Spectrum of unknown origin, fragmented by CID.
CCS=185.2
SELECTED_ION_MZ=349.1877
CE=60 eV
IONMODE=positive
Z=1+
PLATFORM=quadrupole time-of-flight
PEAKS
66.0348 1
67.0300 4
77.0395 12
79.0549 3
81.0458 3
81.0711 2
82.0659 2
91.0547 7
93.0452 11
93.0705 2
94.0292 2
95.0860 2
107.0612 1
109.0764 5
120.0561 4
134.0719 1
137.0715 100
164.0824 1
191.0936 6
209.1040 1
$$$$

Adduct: [M+H]+
Parent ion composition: C17H25N4O4+
Formula: C17H24N4O4
Count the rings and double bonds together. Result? 8
Which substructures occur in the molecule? amide; alcohol; aniline nitrogen; morpholine; pyrimidine
Translate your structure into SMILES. O=C(NC1CC(O)C12CCOCC2)c1cc(N2CCOCC2)ncn1
